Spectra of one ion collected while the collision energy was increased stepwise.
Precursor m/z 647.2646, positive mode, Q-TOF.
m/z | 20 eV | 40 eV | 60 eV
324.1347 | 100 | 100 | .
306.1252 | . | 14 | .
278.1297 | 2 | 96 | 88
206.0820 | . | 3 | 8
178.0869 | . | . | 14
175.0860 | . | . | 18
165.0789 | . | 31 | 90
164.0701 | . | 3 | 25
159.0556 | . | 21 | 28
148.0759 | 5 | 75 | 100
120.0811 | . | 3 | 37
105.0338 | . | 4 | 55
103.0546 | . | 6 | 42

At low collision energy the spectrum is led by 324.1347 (C18H18N3O3+); at high energy, 148.0759 (C9H10NO+) takes over.
Ionization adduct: [2M+H]+. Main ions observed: 324.1347 C18H18N3O3+, 306.1252 C18H16N3O2+, 278.1297 C17H16N3O+, 178.0869 C10H12NO2+, 159.0556 C9H7N2O+, 148.0759 C9H10NO+, 120.0811 C8H10N+, 105.0338 C7H5O+. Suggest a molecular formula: C18H17N3O3. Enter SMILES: CN(C)c1cccc(C(=O)OCc2nnc(-c3ccccc3)o2)c1. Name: (5-phenyl-1,3,4-oxadiazol-2-yl)methyl 3-(dimethylamino)benzoate.
